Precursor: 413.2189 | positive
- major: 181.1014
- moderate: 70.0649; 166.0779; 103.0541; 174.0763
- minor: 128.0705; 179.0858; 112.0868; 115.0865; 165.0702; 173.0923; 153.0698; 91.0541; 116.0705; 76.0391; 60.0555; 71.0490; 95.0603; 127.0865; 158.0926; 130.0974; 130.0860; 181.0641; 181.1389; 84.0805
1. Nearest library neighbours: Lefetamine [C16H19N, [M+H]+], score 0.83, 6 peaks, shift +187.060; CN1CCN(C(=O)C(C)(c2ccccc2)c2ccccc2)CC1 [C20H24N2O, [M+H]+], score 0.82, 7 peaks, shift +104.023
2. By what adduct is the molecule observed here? [M+H]+
3. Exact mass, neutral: 412.2111
4. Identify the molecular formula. C22H28N4O4
5. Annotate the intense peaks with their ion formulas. 181.1014 C14H13+; 179.0858 C14H11+; 174.0763 C7H12NO4+; 166.0779 C13H10+; 128.0705 C6H10NO2+; 112.0868 C5H10N3+; 103.0541 C8H7+; 70.0649 C4H8N+
6. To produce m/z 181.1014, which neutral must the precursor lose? C8H16N4O4
7. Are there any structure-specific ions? 91.0541 = benzyl/tropylium
8. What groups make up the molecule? carboxylic acid; amide; guanidine; benzene ring
9. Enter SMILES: NC(N)=NCCCC(NC(=O)COCC(c1ccccc1)c1ccccc1)C(=O)O
10. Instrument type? Orbitrap ID-X
11. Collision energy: NCE 45%
